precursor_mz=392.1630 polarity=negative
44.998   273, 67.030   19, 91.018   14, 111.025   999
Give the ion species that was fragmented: [M+HCOO]-
Monoisotopic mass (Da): 347.1645
Formula: C18H22FN3O3
Structure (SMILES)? O=C(CCOc1ccccc1F)NC1CC(Cn2ccnc2)CC1O
State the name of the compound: rac-3-(2-fluorophenoxy)-N-[(1R,2R)-2-hydroxy-4-[(1H-imidazol-1-yl)methyl]cyclopentyl]propanamide
MS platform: Orbitrap ID-X
Collision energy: 60% (normalized)
